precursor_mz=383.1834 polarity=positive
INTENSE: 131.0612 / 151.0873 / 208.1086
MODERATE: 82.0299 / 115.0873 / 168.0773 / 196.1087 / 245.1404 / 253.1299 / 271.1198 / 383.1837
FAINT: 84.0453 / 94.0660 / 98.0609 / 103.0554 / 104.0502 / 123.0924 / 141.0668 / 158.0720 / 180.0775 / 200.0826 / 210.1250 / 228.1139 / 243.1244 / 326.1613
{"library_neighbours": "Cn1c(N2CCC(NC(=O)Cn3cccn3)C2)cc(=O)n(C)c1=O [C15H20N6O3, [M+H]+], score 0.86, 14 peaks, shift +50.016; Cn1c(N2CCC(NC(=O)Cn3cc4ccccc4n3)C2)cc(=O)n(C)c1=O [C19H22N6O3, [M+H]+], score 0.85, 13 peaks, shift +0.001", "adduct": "[M+H]+", "formula": "C19H22N6O3", "fragments": "245.1404 C13H17N4O+, 208.1086 C10H14N3O2+, 131.0612 C8H7N2+", "rdbe": "12", "smiles": "Cn1c(N2CCC(NC(=O)Cn3ncc4ccccc43)C2)cc(=O)n(C)c1=O", "instrument": "Bruker timsTOF Pro 2", "collision_energy": "40 eV", "ccs": "186.0"}
